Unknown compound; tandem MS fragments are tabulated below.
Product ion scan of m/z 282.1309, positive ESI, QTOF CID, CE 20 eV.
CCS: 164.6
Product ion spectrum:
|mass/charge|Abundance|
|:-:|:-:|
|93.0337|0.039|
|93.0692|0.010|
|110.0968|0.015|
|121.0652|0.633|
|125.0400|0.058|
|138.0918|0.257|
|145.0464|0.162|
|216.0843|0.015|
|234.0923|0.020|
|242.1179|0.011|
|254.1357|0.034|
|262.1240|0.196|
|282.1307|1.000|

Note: [M+H-H2O]+ assumed; M = 282.1309 + 17.0033 = 299.1342 Da.
27 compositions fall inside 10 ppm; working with C15H19F2NO3 (+3.0 ppm; RDBE 6).
With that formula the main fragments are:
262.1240 C15H17FNO2+, loss of hydrogen fluoride (FH)
254.1357 C14H18F2NO+, loss of carbon monoxide (CO)
145.0464 C7H7F2O+, loss of C8H11NO
138.0918 C8H12NO+, loss of C7H6F2O
125.0400 C7H6FO+, loss of C8H12FNO
121.0652 C8H9O+, loss of C7H9F2NO
93.0337 C6H5O+, loss of C9H13F2NO
Fragment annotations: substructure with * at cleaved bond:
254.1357 *C1C2CCC(C2)C1NC(=O)C1C2CCC(F)(F)C21
145.0464 *C(=O)C1C2CCC(F)(F)C21
121.0652 *C(=O)C1C2CCC(C2)C1*
Best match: C12CCC(F)(F)C1C2C(=O)NC1C2CCC(C2)C1C(=O)O [C15H19F2NO3]
